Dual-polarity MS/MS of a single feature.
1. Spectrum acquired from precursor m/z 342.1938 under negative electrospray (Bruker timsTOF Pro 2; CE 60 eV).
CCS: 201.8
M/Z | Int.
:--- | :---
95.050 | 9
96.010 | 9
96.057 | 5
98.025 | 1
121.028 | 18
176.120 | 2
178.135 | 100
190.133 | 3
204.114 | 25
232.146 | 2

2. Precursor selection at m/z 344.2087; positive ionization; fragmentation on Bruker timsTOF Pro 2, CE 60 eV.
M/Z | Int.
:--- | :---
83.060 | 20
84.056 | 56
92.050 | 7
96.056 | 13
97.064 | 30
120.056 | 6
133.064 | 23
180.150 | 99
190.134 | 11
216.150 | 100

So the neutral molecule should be 343.2011 from 342.1938 as [M-H]-; 343.2014 from 344.2087 as [M+H]+.
formula	C18H25N5O2
fragments	from the [M-H]- precursor, 204.114 C11H14N3O-, 178.135 C10H16N3-, 96.057 C4H6N3-
smiles	C1CCCC(Cc2cc(NC(=O)CCc3nc(C4CC4)no3)[nH]n2)C1
